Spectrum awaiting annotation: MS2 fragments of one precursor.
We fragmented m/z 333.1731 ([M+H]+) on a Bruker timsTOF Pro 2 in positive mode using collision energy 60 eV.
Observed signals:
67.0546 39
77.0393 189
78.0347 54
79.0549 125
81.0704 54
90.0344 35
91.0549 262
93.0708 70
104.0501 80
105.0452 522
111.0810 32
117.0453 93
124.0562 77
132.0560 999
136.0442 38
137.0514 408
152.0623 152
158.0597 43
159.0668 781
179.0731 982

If [M+H]+ is correct, the neutral compound is 333.1731 - 1.0073 = 332.1658 Da.
39 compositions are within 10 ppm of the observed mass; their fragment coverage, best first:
C17H21FN4O2 +2.9 ppm, 100%
C17H24N4OS -3.8 ppm, 90%
C20H20N4O +6.4 ppm, 90%
m/z 124.0562 fits C7H7FN+ from C17H21FN4O2 but has no sub-formula in C20H20N4O.
C17H21FN4O2 explains the most fragment signal, so it is taken as the formula (+2.9 ppm, 9 rings plus double bonds).
Formulas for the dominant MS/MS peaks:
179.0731 C8H8FN4+, loss of C9H14O2
159.0668 C8H7N4+, loss of C9H15FO2
158.0597 C10H8NO+, loss of C7H14FN3O
124.0562 C7H7FN+, loss of C10H15N3O2
111.0810 C7H11O+, loss of C10H11FN4O
81.0704 C6H9+, loss of C11H13FN4O2
67.0546 C5H7+, loss of C12H15FN4O2
Taken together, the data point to O=C(CCCC1CCOCC1)Nc1cccc(F)c1-c1nc[nH]n1 (C17H21FN4O2).
